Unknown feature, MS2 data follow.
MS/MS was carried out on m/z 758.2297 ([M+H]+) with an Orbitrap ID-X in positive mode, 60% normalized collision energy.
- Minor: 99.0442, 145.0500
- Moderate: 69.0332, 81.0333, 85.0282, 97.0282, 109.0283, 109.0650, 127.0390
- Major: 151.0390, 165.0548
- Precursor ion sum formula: C36H40NO17+
- What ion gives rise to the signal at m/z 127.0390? C6H7O3+
- If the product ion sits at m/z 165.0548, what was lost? C27H31NO14
- Which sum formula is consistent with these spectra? C36H39NO17
- How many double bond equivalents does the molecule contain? 18
- Structural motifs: carboxylic acid; ester; amide; phenol; alcohol; methoxy; glycoside
- Elucidated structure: COc1cc(C)c(C(=O)Oc2cc(C)c(C(=O)Oc3cc(C)c(C(=O)NC(C)C(=O)O)c(O)c3)c(OC3OC(CO)C(O)C(O)C3OC(C)=O)c2)c(O)c1
- Compound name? Amidepsine I
